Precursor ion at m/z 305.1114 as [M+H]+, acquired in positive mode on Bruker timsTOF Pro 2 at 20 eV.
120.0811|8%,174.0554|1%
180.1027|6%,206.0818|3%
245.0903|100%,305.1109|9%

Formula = C13H15F3N2O3
Groups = ester; amide; methoxy; aniline nitrogen; benzene ring; trifluoromethyl
Smiles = COC(=O)CNc1cc(C(=O)NCC(F)(F)F)ccc1C
